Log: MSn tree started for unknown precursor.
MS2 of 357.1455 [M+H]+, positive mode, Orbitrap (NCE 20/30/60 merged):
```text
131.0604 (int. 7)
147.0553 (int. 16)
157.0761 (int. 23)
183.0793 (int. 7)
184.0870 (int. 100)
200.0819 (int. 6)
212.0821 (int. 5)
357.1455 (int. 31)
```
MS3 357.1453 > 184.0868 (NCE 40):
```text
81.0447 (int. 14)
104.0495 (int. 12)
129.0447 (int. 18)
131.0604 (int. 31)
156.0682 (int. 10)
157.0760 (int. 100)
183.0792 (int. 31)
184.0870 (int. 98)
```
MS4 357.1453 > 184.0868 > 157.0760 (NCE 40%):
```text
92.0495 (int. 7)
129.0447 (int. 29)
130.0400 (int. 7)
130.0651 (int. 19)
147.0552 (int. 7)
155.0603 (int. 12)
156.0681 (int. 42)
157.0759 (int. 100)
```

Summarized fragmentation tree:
C20H17N6O+ -(C9H7N3O)-> C11H10N3+ -(CHN)-> C10H9N2+
FORMULA	C20H16N6O
SMILES	O=c1ccc(-c2ccncc2)nn1C1CN(c2cnc3ccccc3n2)C1
